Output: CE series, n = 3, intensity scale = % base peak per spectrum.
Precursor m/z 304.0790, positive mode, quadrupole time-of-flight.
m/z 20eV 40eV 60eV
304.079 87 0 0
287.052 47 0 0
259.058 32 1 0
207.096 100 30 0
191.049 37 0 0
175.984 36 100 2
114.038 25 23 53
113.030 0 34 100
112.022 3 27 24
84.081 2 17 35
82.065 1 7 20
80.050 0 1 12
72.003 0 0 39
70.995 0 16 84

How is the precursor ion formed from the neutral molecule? [M+H]+. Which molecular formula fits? C11H17N3O3S2. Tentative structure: Cc1nc(C)c(S(=O)(=O)N2CC(C)C(C(N)=O)C2)s1.
